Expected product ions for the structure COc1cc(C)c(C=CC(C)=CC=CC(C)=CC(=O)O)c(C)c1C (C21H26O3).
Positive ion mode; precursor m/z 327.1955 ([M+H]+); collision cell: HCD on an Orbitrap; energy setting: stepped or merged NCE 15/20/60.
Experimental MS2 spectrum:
(177.091 100) (C11H13O2+), (159.081 65) (C11H11O+), (91.054 39) (C7H7+), (131.085 28) (C10H11+), (151.111 27) (C10H15O+), (105.070 21) (C8H9+)
